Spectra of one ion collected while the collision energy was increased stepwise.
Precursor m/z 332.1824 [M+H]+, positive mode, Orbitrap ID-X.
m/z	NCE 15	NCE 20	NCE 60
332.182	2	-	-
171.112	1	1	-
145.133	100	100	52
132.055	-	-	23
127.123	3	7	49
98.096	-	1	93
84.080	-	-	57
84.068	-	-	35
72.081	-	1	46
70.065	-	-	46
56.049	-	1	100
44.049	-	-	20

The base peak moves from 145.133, C7H17N2O+, at the lowest energy to 56.049, C3H6N+, at the highest.
fragments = 145.133 C7H17N2O+; 127.123 C7H15N2+; 98.096 C6H12N+; 84.080 C5H10N+; 84.068 C4H8N2+; 72.081 C4H10N+; 70.065 C4H8N+; 56.049 C3H6N+
formula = C15H21N7O2
smiles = CC(O)CN1CCN(C(=O)Nc2ccc(-n3cnnn3)cc2)CC1
